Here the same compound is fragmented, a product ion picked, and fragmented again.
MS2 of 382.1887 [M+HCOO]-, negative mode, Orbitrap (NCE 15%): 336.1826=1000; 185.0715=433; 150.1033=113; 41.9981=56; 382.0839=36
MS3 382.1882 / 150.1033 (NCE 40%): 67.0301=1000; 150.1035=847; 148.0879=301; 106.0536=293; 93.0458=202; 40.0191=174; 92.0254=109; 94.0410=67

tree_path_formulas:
C20H24N5O3-, minus C12H12N2O3 gives C8H12N3-
Q: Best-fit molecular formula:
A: C19H23N5O
Q: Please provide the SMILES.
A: O=C(NCCc1c[nH]c2ccccc12)N1CCCCC1c1ncc[nH]1
